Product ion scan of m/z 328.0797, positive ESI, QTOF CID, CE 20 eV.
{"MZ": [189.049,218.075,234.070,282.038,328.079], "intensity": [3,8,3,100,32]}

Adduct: [M+H]+
Neutral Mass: 327.0711
Formula: C13H17N3O3S2
Fragments: 282.038 C11H12N3O2S2+
Smiles: CCOCc1cccc(S(=O)(=O)N(C)c2nnc(C)s2)c1
Name: 3-(ethoxymethyl)-N-methyl-N-(5-methyl-1,3,4-thiadiazol-2-yl)benzene-1-sulfonamide
